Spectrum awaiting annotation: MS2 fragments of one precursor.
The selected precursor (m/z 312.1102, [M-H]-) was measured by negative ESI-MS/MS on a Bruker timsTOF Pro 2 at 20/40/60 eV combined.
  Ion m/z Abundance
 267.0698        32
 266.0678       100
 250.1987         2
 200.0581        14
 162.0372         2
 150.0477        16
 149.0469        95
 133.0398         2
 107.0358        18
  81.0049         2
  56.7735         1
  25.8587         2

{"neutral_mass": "313.1175", "precursor_ion": "C15H14N5O3-", "fragments": "266.0678 C13H8N5O2-, 149.0469 C6H5N4O-, 107.0358 C4H3N4-", "neutral_losses": "C2H6O (ethanol) to 266.0678", "formula": "C15H15N5O3", "rdbe": "11", "groups": "carbamate; benzene ring; pyrimidine", "smiles": "c1nc2nc(C)cc(Oc3cccc(NC(=O)OCC)c3)n2n1"}
